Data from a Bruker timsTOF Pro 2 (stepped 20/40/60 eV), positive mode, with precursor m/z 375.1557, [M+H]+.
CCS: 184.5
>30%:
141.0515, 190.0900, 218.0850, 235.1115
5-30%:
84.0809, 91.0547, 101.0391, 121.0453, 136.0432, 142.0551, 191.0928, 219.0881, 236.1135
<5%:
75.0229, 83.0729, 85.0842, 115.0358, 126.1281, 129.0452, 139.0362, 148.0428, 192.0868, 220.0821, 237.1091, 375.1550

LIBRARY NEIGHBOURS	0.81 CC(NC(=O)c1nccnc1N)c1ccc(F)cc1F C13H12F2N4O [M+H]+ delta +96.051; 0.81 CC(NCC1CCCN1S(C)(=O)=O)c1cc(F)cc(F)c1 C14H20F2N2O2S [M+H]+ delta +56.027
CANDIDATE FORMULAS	C17H24F2N2O3S (+2.3 ppm), C13H26ClF2N4O2P (+9.2 ppm), C22H24ClFO2 (+9.5 ppm), C15H32ClO4PS (+9.8 ppm); 104 CHNOPSFCl formulas within 10 ppm
FORMULA	C17H24F2N2O3S
FRAGMENTS	218.0850 C9H16NO3S+, 190.0900 C8H16NO2S+, 141.0515 C8H7F2+, 101.0391 C8H5+, 84.0809 C5H10N+
RDBE	6
SMILES	CCCS(=O)(=O)N1CCCC(C(=O)NC(C)c2ccc(F)c(F)c2)C1
